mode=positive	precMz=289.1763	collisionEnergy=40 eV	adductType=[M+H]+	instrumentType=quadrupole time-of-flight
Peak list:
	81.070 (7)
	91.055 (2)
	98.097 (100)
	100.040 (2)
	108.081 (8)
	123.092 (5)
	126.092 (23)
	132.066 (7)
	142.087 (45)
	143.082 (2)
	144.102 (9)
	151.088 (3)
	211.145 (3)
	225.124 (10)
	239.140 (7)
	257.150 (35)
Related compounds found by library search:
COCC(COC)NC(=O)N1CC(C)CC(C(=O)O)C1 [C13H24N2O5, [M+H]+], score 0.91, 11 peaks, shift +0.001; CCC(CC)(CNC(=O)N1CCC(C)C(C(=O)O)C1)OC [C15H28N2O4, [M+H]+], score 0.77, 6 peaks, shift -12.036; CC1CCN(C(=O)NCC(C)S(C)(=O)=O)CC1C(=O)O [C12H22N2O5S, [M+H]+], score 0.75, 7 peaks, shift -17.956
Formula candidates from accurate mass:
C9H20F4N6 (+1.6 ppm), C13H24N2O5 (+1.7 ppm), C14H20N6O (-2.9 ppm), C14H25FN2OS (+6.5 ppm), C13H24F4O2 (-7.7 ppm); 12 CHNOPSFCl formulas within 10 ppm
Suggest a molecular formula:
C13H24N2O5
Assign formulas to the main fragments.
257.150 C12H21N2O4+, 142.087 C7H12NO2+, 98.097 C6H12N+
Losses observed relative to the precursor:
CH4O (methanol) to 257.150
Proposed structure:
C1CC(C)C(C(=O)O)CN1C(=O)NC(COC)COC
